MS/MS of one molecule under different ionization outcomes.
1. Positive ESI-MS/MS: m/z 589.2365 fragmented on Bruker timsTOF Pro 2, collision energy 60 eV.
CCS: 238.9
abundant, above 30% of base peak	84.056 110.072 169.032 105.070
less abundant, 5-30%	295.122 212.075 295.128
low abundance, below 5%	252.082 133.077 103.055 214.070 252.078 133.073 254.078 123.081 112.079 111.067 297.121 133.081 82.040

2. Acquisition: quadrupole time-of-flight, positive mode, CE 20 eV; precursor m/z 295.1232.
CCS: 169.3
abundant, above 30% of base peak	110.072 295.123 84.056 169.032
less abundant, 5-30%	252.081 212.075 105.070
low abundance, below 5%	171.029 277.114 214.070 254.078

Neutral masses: 294.1146 from 589.2365 as [2M+H]+, 294.1159 from 295.1232 as [M+H]+.
Question: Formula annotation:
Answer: C13H18N4O2S
Question: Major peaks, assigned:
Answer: from the [M+H]+ precursor, 212.075 C10H14NO2S+; 169.032 C8H9O2S+; 110.072 C5H8N3+; 105.070 C8H9+; 84.056 C3H6N3+
Question: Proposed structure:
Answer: Cn1cnnc1C(C)NS(=O)(=O)c1ccc(CC)cc1
